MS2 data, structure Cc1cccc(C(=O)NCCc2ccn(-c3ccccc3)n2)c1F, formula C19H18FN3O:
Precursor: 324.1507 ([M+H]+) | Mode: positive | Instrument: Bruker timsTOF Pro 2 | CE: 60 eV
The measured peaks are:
+ (below 5%) at m/z 77.039,89.039,117.058,118.065,130.065,144.081,171.092.
++ (5-30%) at m/z 83.029,91.054.
+++ (above 30% of base peak) at m/z 109.045,137.040.
Collision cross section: 175.9
